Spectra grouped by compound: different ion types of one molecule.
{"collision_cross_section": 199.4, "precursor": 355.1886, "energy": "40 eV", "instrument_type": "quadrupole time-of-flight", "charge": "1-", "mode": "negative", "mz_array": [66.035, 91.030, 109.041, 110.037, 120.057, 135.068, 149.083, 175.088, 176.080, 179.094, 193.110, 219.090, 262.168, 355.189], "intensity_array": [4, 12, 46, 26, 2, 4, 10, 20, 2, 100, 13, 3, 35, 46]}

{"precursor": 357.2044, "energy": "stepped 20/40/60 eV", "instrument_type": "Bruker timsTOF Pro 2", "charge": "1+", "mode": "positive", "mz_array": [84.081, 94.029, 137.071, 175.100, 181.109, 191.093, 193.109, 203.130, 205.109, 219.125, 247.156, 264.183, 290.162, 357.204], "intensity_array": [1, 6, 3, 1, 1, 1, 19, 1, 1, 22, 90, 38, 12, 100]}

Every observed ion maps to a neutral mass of 356.1959 from 355.1886 as [M-H]-; 356.1971 from 357.2044 as [M+H]+.
{"formula": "C18H24N6O2", "fragments": "from the [M-H]- precursor, 262.168 C13H20N5O-, 193.110 C9H13N4O-, 179.094 C8H11N4O-, 175.088 C10H11N2O-, 109.041 C5H5N2O-", "smiles": "O=C(NC1CCCN(c2cc(N3CCOCC3)ncn2)C1)c1ccc[nH]1", "name": "N-{1-[6-(morpholin-4-yl)pyrimidin-4-yl]piperidin-3-yl}-1H-pyrrole-2-carboxamide"}
